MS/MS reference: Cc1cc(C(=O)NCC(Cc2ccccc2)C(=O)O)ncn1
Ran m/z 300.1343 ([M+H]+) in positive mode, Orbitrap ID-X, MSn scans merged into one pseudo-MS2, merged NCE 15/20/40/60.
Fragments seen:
Abundant [over 30%]:
66.0338, 91.0541 [C7H7+], 93.0446 [C5H5N2+], 115.0541 [C9H7+], 117.0697 [C9H9+], 138.0661 [C6H8N3O+], 139.0501, 145.0647 [C10H9O+]
Less abundant [5 to 30%]:
52.0182 [C3H2N+], 65.0385, 89.0385 [C7H5+], 282.1239 [C16H16N3O2+]
